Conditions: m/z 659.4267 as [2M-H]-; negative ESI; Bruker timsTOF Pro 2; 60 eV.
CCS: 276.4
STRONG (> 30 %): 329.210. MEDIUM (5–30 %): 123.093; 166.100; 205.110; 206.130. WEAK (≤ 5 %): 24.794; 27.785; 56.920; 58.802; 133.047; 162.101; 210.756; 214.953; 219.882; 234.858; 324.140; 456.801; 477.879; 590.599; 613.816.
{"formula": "C17H26N6O", "fragments": "329.210 C17H25N6O-, 206.130 C11H16N3O-, 205.110 C10H13N4O-, 166.100 C8H12N3O-, 123.093 C7H11N2-", "smiles": "CC(C)Cc1cc(C(=O)NC2CCc3nnc(C(C)C)n3C2)[nH]n1"}
